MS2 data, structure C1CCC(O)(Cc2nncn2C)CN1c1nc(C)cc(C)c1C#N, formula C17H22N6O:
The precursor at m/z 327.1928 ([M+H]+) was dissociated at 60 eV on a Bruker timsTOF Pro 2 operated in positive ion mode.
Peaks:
<mz_array>77.039 131.061 148.088 160.087 174.103 210.103 211.110 226.134</mz_array>
<intensity_array>23 49 32 100 26 40 44 29</intensity_array>
<label>"" "C8H7N2+" "C8H10N3+" "C9H10N3+" "C10H12N3+" "C13H12N3+" "" "C14H16N3+"</label>
CCS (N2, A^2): 174.1
